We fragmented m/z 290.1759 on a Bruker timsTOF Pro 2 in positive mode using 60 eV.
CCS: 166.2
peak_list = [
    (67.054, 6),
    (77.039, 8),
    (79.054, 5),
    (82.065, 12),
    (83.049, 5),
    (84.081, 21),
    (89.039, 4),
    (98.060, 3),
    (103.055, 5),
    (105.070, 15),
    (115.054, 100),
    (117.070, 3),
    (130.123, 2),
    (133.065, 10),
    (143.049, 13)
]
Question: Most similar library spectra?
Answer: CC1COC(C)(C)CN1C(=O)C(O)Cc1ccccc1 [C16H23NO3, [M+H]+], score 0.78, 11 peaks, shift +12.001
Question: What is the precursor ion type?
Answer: [M+H]+
Question: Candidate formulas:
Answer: C10H23N7OS (+0.5 ppm), C17H23NO3 (+2.9 ppm), C15H25F2NS (+3.6 ppm), C12H21F2N5O (-9.7 ppm); 12 CHNOPSFCl formulas within 10 ppm
Question: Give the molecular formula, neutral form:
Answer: C17H23NO3
Question: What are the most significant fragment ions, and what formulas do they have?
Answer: 143.049 C10H7O+; 133.065 C9H9O+; 115.054 C9H7+; 105.070 C8H9+; 84.081 C5H10N+; 82.065 C5H8N+; 77.039 C6H5+; 67.054 C5H7+
Question: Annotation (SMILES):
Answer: CCOCC1CCN(C(=O)C2(O)Cc3ccccc3C2)C1
Question: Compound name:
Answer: 2-[3-(ethoxymethyl)pyrrolidine-1-carbonyl]-2,3-dihydro-1H-inden-2-ol
